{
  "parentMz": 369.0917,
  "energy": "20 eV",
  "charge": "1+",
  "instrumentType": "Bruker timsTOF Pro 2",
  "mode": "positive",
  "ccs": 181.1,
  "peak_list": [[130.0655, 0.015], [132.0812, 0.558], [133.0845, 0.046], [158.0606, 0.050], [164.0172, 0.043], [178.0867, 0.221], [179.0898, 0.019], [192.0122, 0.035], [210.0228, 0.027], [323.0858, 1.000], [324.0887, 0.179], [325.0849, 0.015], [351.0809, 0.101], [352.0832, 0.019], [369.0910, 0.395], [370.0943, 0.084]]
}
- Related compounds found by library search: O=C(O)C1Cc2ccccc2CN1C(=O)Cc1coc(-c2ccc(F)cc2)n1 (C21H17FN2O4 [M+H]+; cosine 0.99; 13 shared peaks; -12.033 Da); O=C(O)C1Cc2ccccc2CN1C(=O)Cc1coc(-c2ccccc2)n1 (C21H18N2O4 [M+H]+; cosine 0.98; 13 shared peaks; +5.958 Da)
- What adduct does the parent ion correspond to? [M+H]+
- Identify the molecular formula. C19H16N2O4S
- Substructure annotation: carboxylic acid, amide, benzene ring, thiophene
- Can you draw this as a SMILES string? O=C(O)C1Cc2ccccc2CN1C(=O)Cc1coc(-c2cccs2)n1
